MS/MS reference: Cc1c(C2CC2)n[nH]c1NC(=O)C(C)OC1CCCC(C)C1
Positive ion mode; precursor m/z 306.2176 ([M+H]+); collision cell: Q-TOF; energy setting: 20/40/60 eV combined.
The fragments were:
No.          ProductMz    height
1            97.1023      6
2            121.0776     2
3            123.0833     3
4            138.1035     27
5            148.0879     9
6            164.1191     41
7            174.1038     3
8            192.1141     20
9            210.1251     100
10           306.2180     28
Collision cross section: 183.6
